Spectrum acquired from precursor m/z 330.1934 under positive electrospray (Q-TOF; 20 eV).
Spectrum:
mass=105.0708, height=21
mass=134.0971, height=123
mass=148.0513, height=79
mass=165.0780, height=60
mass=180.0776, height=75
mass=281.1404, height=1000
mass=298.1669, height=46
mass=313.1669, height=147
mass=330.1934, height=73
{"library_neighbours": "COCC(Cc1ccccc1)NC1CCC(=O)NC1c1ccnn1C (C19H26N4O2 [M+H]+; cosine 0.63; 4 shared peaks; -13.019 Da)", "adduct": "[M+H]+", "neutral_mass": "329.1852", "formula": "C17H23N5O2", "groups": "amide; methoxy; secondary amine; benzene ring; pyrazole", "smiles": "n12ncc(C(N)=O)c1NCC(CNCC(OC)c1ccccc1)C2"}
